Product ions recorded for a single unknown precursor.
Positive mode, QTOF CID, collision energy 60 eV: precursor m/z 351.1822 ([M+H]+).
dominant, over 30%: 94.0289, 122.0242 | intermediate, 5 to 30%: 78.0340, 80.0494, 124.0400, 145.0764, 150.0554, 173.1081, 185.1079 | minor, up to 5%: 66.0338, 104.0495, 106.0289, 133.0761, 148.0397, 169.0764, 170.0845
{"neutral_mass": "350.1743", "formula": "C20H22N4O2", "smiles": "CCOc1ncccc1C(=O)N1CCCC(c2nc3ccccc3[nH]2)C1"}
